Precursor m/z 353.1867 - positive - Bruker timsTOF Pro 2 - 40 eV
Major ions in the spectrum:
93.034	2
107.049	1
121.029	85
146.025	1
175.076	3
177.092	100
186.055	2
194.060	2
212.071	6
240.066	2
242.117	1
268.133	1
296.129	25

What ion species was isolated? [M+H]+
Chemical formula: C21H24N2O3
Top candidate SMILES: CC(C)COc1ccc(C(=O)Nc2cccc(C(=O)NC3CC3)c2)cc1
